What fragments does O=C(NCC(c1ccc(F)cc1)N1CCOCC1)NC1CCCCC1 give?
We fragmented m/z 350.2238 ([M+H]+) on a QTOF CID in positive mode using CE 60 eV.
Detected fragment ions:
strong [above 30% of base peak]: m/z 91.0546 [C7H7+]	118.0655 [C8H8N+]	121.0452 [C8H6F+]	138.0716 [C8H9FN+]
medium [5-30%]: m/z 101.0389 [C8H5+]	109.0450 [C7H6F+]	117.0577 [C8H7N+]	146.0403 [C9H5FN+]
